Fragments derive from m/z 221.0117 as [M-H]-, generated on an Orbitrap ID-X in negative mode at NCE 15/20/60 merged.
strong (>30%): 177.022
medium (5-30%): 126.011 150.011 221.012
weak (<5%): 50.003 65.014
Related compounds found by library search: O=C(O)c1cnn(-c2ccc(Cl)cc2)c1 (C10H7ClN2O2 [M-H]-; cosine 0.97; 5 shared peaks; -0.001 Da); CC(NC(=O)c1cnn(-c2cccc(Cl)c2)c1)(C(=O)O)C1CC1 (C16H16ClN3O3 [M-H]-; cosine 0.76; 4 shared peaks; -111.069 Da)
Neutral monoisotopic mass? 222.0196
Q: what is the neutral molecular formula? C10H7ClN2O2
What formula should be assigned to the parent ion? C10H6ClN2O2-
Which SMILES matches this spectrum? O=C(O)c1cnn(-c2cccc(Cl)c2)c1
